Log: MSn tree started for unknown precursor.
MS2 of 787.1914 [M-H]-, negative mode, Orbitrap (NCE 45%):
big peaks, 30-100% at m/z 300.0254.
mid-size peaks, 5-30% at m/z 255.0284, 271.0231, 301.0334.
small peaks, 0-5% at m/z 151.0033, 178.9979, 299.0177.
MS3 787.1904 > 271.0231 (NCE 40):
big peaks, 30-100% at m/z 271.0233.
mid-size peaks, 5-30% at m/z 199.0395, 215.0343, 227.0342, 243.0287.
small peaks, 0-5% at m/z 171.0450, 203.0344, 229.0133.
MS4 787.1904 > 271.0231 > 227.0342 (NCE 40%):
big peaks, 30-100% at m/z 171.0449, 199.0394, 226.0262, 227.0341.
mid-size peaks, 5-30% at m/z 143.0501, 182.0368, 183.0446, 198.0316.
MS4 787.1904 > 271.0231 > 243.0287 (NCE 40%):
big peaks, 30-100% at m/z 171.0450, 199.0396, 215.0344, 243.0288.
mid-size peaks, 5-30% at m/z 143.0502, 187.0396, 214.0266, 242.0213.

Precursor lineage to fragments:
C33H39O22- -(C19H32O16)-> C14H7O6- -(CO2)-> C13H7O4-
C33H39O22- -(C19H32O16)-> C14H7O6- -(CO)-> C13H7O5-
Chemical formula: C33H40O22
Assigned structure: O=c1c(OC2OC(CO)C(O)C(O)C2OC2OC(CO)C(O)C(O)C2OC2OC(CO)C(O)C(O)C2O)c(-c2ccc(O)c(O)c2)oc2cc(O)cc(O)c12
Known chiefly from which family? Fabaceae
